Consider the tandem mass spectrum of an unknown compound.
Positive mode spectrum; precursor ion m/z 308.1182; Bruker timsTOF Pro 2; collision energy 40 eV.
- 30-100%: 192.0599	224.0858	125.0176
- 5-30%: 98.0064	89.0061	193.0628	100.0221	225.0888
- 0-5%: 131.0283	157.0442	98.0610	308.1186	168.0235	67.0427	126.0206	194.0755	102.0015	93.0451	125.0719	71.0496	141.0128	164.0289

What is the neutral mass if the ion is [M+H]+? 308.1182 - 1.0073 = 307.1109 Da.
How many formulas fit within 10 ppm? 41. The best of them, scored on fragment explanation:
C13H17N5O2S +2.0 ppm, 100%
C11H19FN3O4P +3.9 ppm, 96%
C10H15F2N5O4 +5.6 ppm, 100%
C15H15F2N3O2 -7.5 ppm, 96%
C8H15F2N9S -9.8 ppm, 100%
No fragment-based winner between C13H17N5O2S and C10H15F2N5O4; C13H17N5O2S is assigned (+2.0 ppm, RDBE 8).
Assign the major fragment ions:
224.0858 C10H14N3OS+, loss of C3H4N2O
192.0599 C9H10N3S+, loss of C4H8N2O2
125.0176 C5H5N2S+, loss of C8H13N3O2
Output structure C1CC1c1nsc(N2CC(OC)CC2c2nnc(C)o2)n1, formula C13H17N5O2S.
